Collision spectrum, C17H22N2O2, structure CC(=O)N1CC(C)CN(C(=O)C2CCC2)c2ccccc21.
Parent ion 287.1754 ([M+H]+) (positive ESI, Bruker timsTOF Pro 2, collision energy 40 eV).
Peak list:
#ProductMz;INTENSITY
94.0655;3
107.0607;3
108.0685;3
119.0610;3
121.0765;39
146.0969;2
162.1156;7
163.1233;100
